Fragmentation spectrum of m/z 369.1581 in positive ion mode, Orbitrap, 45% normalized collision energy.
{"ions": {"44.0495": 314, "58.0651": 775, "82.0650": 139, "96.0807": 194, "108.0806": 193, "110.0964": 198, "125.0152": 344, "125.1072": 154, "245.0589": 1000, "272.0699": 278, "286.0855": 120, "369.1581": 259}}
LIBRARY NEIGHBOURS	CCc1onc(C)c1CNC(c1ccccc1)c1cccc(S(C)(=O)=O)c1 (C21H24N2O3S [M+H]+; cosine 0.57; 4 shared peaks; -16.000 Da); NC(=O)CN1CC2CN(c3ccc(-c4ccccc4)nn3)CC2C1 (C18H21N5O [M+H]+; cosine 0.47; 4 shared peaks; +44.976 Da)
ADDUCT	[M+H]+
NEUTRAL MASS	368.1516
CANDIDATE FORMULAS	C19H20F4N2O (-1.0 ppm), C17H25N2O5P (+1.9 ppm), C14H26F2N4OS2 (-2.1 ppm), C19H21ClN6 (-2.2 ppm), C12H20N10O2S (+4.6 ppm); 39 CHNOPSFCl formulas within 5 ppm
FORMULA	C19H21ClN6
PRECURSOR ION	C19H22ClN6+
FRAGMENTS	272.0699 C13H11ClN5+; 245.0589 C12H10ClN4+; 125.0152 C7H6Cl+; 110.0964 C7H12N+; 108.0806 C7H10N+; 96.0807 C6H10N+; 58.0651 C3H8N+; 44.0495 C2H6N+
DIAGNOSTIC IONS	125.0152 = chlorobenzyl
SMILES	CN1CC2CN(c3ncnc4c3cnn4Cc3cccc(Cl)c3)CC2C1
